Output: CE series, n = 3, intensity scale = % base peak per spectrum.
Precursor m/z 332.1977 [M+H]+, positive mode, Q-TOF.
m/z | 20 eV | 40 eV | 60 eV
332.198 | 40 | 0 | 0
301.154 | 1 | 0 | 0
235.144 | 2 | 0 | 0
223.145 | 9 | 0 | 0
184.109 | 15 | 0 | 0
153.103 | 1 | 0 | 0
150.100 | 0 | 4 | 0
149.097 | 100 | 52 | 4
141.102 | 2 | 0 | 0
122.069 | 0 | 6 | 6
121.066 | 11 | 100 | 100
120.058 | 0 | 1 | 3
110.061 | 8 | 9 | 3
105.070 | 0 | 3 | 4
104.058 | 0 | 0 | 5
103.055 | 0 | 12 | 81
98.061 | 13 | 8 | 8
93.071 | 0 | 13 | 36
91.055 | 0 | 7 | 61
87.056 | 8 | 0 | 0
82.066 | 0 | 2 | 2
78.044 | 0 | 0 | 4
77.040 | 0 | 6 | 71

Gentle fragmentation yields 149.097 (C10H13O+) as the main ion, while stronger fragmentation makes 121.066 (C8H9O+) the main ion.
1. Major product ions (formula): 184.109 C8H14N3O2+, 149.097 C10H13O+, 121.066 C8H9O+, 103.055 C8H7+, 98.061 C5H8NO+, 93.071 C7H9+, 91.055 C7H7+, 77.040 C6H5+
2. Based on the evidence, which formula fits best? C18H25N3O3
3. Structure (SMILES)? CCOc1cccc(C(C)NC(=O)N(C)Cc2c(C)noc2C)c1
